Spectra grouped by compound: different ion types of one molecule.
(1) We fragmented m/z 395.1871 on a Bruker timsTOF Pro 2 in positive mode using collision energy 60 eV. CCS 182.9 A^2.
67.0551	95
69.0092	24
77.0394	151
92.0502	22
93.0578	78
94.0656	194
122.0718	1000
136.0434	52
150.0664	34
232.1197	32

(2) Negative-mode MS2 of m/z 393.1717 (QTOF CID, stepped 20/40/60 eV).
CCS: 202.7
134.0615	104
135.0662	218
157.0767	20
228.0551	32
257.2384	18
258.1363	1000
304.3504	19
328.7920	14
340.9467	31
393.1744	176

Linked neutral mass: 394.1798 from 395.1871 as [M+H]+, 394.1790 from 393.1717 as [M-H]-
Q: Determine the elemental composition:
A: C17H26N6O3S
Q: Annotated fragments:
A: from the [M+H]+ precursor, 232.1197 C11H14N5O+, 150.0664 C7H8N3O+, 136.0434 C4H10NO2S+, 122.0718 C6H8N3+, 67.0551 C5H7+
Q: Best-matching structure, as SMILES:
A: CC(C)(NS(C)(=O)=O)c1noc(C2CCc3nnn(C4CCCC4)c3C2)n1
